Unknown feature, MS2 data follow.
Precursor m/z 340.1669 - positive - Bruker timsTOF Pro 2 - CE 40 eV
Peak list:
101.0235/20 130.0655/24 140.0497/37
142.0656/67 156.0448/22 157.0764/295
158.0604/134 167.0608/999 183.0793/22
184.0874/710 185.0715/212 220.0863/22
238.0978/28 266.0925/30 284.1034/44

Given [M+H]+, one obtains M = 340.1669 - 1.0073 = 339.1596 Da.
Only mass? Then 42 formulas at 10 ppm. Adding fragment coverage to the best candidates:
C17H18FN7 -3.4 ppm, 81%
C19H21N3O3 +3.9 ppm, 99%
C9H19F2N9O3 +5.1 ppm, 97%
Fragments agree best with C19H21N3O3, which has 11 rings plus double bonds and a +3.9 ppm error.
Main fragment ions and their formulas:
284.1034 C15H14N3O3+, loss of butene (C4H8)
266.0925 C15H12N3O2+, loss of C4H10O
184.0874 C11H10N3+, loss of C8H12O3
142.0656 C10H8N+, loss of C9H14N2O3
140.0497 C10H6N+, loss of C9H16N2O3
Which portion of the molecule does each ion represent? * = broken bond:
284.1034 *OC(=O)CCc1nc(Cc2cccc3cccnc23)no1
266.0925 *C(=O)CCc1nc(Cc2cccc3cccnc23)no1
142.0656 *Cc1cccc2cccnc12
140.0497 *Cc1cccc2cccnc12
Solution: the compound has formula C19H21N3O3 and SMILES CC(C)(C)OC(=O)CCc1nc(Cc2cccc3cccnc23)no1.
